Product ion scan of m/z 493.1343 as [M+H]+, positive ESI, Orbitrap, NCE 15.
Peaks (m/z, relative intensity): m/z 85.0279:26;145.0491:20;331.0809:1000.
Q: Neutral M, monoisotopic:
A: 492.1268
Q: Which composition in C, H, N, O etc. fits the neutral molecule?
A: C23H24O12
Q: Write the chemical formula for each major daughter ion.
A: 331.0809 C17H15O7+
Q: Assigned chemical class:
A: Benzenoids / Anthracenes
Q: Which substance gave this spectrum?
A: 3-(beta-D-Glucopyranosyloxy)-1,7-dihydroxy-2,8-dimethoxy-6-methyl-9,10-anthracenedione
Q: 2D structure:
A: COc1c(OC2OC(CO)C(O)C(O)C2O)cc2c(c1O)C(=O)c1c(cc(C)c(O)c1OC)C2=O
Q: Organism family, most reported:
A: Fabaceae
